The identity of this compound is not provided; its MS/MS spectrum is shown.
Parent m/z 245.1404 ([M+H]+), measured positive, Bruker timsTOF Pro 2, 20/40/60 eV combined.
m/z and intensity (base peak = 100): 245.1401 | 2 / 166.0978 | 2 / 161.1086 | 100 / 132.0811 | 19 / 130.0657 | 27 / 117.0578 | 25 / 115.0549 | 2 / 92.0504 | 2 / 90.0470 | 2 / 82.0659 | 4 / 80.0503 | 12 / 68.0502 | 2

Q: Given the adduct [M+H]+, what is the neutral mass? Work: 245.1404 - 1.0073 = 244.1331 Da.
Only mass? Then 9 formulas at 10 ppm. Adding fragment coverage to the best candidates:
C10H17FN4O2 -1.8 ppm, 76%
C13H16N4O +2.9 ppm, 100%
C11H21N2O2P -3.9 ppm, 24%
C8H16F4N4 +8.3 ppm, 11%
On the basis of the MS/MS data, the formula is C13H16N4O (+2.9 ppm; 8 rings and double bonds).
Main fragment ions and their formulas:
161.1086 C10H13N2+, loss of C3H4N2O
132.0811 C9H10N+, loss of C4H7N3O
130.0657 C9H8N+, loss of C4H9N3O
117.0578 C8H7N+, loss of C5H10N3O
82.0659 C5H8N+, loss of C8H9N3O
80.0503 C5H6N+, loss of C8H11N3O
What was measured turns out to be Cc1noc(CN2CCCC2c2cccnc2)n1, i.e. C13H16N4O.
